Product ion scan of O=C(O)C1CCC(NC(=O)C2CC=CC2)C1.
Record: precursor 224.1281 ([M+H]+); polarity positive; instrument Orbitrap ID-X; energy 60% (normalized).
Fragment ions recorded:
67.0543 (100) "C5H7+"; 112.0761 (35) "C6H10NO+"; 69.0700 (15) "C5H9+"; 65.0387 (6) "C5H5+"; 44.0132 (3) "CH2NO+"; 41.0387 (3) "C3H5+"; 84.0810 (2) "C5H10N+"
